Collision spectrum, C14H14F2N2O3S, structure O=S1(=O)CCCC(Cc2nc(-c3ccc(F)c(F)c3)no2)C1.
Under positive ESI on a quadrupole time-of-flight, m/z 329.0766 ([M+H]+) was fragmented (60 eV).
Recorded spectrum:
m/z:
155.0413 147.0478 113.0202 97.0106 85.0101 83.0860 81.0704 79.0546 77.0391
relative abundance:
0.06 0.16 0.14 0.06 0.04 0.02 1.00 0.84 0.16
assignment:
[C7H5F2N2+] [C6H11O2S+] [C6H3F2+] - [C4H5S+] [C6H11+] [C6H9+] - [C6H5+]
CCS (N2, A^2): 168.8
